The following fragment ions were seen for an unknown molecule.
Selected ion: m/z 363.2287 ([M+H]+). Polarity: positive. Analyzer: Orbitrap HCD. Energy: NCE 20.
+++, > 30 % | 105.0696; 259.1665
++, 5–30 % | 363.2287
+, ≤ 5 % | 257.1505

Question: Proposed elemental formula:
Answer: C21H26N6
Question: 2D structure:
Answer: Cc1cc(C)n(-c2cc(N3CCN(C(C)c4ccccc4)CC3)ncn2)n1
